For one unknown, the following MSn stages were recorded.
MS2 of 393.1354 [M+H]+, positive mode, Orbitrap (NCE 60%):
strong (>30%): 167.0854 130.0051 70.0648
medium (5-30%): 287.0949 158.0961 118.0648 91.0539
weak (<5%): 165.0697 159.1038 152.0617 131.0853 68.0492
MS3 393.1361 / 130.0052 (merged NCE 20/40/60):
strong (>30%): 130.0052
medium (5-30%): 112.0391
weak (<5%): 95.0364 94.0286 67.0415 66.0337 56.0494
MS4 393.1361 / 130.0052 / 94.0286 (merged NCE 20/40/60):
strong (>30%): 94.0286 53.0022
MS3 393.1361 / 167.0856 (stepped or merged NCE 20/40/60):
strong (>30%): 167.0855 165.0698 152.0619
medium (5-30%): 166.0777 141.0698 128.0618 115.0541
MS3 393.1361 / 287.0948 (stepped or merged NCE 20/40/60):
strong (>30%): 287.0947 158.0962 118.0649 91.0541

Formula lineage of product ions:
C23H22ClN2O2+, minus C18H17NO gives C5H5ClNO+, minus ClH gives C5H4NO+
C23H22ClN2O2+, minus C10H11ClN2O2 gives C13H11+
C23H22ClN2O2+, minus C7H6O gives C16H16ClN2O+
Formula	C23H21ClN2O2
Smiles	O=C(C(c1ccccc1)c1ccccc1)N1CCC(Oc2ccncc2Cl)C1
